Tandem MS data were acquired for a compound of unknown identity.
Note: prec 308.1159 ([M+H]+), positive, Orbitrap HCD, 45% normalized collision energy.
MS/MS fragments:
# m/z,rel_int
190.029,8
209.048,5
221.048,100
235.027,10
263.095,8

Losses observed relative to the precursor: CH3NO (formamide (or NH3 + CO)) to 263.095. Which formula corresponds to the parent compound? C15H18ClN3O2. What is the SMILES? COc1ccc2ncc(Cl)c(NCC(C)(C)C(N)=O)c2c1.
